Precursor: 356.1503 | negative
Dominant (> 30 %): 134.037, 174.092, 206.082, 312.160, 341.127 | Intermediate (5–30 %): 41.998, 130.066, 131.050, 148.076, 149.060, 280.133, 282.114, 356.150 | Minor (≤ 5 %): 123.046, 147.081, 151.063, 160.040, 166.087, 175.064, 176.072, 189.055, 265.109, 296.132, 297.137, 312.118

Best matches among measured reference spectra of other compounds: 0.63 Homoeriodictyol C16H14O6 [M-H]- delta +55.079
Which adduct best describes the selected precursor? [M-H]-
Mass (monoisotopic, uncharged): 357.1576
Which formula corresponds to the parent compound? C20H23NO5
Which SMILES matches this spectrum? COc1ccc(OC)c(C(C)NC(=O)CCc2ccc(C(=O)O)cc2)c1
Which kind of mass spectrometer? Orbitrap ID-X
Collision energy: NCE 30
